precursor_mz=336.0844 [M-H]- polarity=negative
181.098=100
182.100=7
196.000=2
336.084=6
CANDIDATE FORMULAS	C15H19N3O2S2 (-0.6 ppm), C8H16F4N5O3P (-3.0 ppm), C7H15F4N7O2S (-8.1 ppm); 86 CHNOPSFCl formulas within 10 ppm
FORMULA	C15H19N3O2S2
SMILES	Cc1ccsc1-c1nsc(NC(=O)C2CCOC(C)(C)C2)n1
INSTRUMENT	Bruker timsTOF Pro 2
COLLISION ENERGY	40 eV
CCS	197.2
